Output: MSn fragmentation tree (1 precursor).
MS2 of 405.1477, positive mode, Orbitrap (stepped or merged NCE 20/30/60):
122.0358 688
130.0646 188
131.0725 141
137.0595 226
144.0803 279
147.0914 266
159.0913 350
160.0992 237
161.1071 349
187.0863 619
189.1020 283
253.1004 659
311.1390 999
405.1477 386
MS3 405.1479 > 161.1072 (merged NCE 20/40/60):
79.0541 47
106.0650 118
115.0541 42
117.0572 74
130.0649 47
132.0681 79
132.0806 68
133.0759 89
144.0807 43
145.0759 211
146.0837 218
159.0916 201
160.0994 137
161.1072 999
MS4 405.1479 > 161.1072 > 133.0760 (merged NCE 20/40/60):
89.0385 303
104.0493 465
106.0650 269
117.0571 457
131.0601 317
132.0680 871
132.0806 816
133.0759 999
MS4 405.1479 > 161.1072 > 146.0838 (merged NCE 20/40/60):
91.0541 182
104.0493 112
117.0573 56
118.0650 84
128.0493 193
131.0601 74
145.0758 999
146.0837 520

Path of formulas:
C20H25N2O5S+ -(C10H12O5S)-> C10H13N2+ -(C2H4)-> C8H9N2+
C20H25N2O5S+ -(C10H12O5S)-> C10H13N2+ -(CH3)-> C9H10N2+
State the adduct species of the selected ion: [M+H]+
Which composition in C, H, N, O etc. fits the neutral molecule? C20H24N2O5S
Can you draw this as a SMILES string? COc1ccccc1OCC(=O)Nc1ccc2c(c1)CCCN2S(=O)(=O)CC
